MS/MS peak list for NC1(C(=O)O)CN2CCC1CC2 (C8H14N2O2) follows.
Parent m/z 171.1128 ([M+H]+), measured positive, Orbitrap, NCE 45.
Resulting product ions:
mz,intensity
68.0491,294
81.0695,225
82.0648,339
91.0539,154
93.0696,285
95.0726,237
110.0962,999
171.1129,508
